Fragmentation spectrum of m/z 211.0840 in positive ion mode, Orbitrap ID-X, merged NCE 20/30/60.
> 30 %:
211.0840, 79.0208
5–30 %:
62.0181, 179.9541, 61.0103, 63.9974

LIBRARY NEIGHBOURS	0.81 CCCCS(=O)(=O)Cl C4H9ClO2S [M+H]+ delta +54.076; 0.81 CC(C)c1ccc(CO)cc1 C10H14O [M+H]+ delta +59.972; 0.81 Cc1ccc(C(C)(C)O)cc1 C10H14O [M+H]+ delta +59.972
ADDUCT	[M+Na]+
FORMULA	C11H12N2O
